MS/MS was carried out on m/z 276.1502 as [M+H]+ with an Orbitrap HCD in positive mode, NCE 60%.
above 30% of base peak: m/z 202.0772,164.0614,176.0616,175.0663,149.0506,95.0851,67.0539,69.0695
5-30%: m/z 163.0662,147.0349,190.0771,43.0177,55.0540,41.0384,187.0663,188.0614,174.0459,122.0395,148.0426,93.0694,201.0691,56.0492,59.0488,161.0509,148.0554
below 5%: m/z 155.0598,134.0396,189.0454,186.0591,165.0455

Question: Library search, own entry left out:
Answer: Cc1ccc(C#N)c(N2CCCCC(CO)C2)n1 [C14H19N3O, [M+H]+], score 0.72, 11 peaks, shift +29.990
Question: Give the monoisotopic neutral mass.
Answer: 275.1434
Question: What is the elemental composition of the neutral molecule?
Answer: C15H18FN3O
Question: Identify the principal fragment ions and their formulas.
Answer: 202.0772 C11H9FN3+; 176.0616 C9H7FN3+; 175.0663 C10H8FN2+; 164.0614 C8H7FN3+; 149.0506 C8H6FN2+
Question: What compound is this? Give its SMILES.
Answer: CC1(C)CCC(CNc2ncnc3ccc(F)cc23)O1
